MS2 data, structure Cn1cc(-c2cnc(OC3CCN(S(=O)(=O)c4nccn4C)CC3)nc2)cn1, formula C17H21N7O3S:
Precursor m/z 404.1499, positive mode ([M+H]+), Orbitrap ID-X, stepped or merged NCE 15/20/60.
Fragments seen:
strong (>30%): 174.0332 [C5H8N3O2S+] 228.0800 [C9H14N3O2S+]
medium (5-30%): 67.0540 [C5H7+] 83.0602 [C4H7N2+] 163.0171 404.1502 [C17H22N7O3S+]
weak (<5%): 82.0524 [C4H6N2+] 83.0727 [C5H9N+] 129.0115 [C4H5N2OS+] 177.0770 [C8H9N4O+]
